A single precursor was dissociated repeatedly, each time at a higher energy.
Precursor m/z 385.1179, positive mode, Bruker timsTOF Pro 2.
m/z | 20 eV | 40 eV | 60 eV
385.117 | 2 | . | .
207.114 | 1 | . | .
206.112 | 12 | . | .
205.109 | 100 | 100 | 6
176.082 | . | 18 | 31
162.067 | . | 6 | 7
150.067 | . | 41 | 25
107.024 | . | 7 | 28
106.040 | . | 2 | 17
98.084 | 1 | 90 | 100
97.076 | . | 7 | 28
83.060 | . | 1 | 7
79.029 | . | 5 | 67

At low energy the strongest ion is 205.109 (C10H13N4O+), but at high energy 98.084 (C5H10N2+) outgrows it.
1. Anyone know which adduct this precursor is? [M+H]+
2. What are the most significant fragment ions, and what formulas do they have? 205.109 C10H13N4O+; 176.082 C9H10N3O+; 150.067 C7H8N3O+; 107.024 C5H3N2O+; 106.040 C5H4N3+; 98.084 C5H10N2+; 97.076 C5H9N2+; 79.029 C4H3N2+
3. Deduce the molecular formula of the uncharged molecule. C18H17ClN6O2
4. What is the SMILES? O=C(c1cnccn1)N1CCN(Cc2nc(-c3ccc(Cl)cc3)no2)CC1
